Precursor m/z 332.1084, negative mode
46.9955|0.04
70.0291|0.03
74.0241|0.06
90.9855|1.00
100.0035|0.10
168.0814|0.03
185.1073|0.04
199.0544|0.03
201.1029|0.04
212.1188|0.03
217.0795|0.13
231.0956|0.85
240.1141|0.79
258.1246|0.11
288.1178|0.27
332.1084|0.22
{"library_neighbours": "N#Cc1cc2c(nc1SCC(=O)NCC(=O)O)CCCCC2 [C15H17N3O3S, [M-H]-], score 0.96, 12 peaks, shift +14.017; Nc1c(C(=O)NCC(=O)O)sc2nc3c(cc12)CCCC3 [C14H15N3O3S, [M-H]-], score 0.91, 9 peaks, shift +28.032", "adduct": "[M-H]-", "formula": "C16H19N3O3S", "smiles": "C1CC(CC)Cc2cc(C#N)c(SCC(=O)NCC(=O)O)nc21", "name": "({[(3-cyano-6-ethyl-5,6,7,8-tetrahydro-2-quinolinyl)sulfanyl]acetyl}amino)acetic acid", "instrument": "Orbitrap ID-X", "collision_energy": "NCE 20/30/60 merged"}
